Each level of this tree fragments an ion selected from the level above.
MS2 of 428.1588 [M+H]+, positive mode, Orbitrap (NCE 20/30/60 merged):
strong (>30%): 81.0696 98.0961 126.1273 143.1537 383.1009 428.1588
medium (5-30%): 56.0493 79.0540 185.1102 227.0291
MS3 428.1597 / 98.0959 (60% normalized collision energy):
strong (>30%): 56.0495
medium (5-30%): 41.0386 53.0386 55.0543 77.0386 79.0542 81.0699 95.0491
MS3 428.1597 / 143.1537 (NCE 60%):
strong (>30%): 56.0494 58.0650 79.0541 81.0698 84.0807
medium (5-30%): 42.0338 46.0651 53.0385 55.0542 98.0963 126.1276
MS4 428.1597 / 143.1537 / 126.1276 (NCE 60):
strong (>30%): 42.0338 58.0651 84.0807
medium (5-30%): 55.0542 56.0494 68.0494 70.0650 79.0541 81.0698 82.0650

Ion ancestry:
C18H24F6N3S+, minus C12H12F6N2S gives C6H12N+
C18H24F6N3S+, minus C10H5F6NS gives C8H19N2+, minus H3N gives C8H16N+
Question: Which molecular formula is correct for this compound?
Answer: C18H23F6N3S
Question: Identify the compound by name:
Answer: 1-(3,5-Bis(trifluoromethyl)benzyl)-3-((1S,2S)-2-(dimethylamino)cyclohexyl)thiourea
Question: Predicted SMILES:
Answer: C1CCC(NC(=S)NCc2cc(C(F)(F)F)cc(C(F)(F)F)c2)C(N(C)C)C1
